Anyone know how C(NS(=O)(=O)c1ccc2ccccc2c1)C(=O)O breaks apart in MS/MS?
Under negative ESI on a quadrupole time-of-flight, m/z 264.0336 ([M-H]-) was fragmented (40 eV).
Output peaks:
[127.0554  100 <C10H7->; 142.0669  27; 143.0507  12; 191.0173  20 <C10H7O2S->; 206.0280  10 <C10H8NO2S->]
Collision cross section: 158.6
